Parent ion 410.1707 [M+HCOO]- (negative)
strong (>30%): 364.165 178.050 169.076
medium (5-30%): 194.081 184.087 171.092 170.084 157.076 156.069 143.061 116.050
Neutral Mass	365.1739
Candidate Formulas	C21H23N3O3 (-4.0 ppm), C11H26F3N5O3S (+4.5 ppm), C14H28F4NO3P (-4.9 ppm); 29 CHNOPSFCl formulas within 5 ppm
Formula	C21H23N3O3
Fragments	364.165 C21H22N3O3-, 178.050 C9H8NO3-, 171.092 C11H11N2-, 169.076 C11H9N2-, 157.076 C10H9N2-
Neutral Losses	CH2O2 (formic acid from the adduct) to 364.165
Rdbe	12
Smiles	COC(=O)c1cc(CNC(C)c2ncc(-c3ccccc3)[nH]2)ccc1OC
Instrument	Orbitrap ID-X, MSn scans merged into one pseudo-MS2
Collision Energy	merged NCE 15/20/40/60
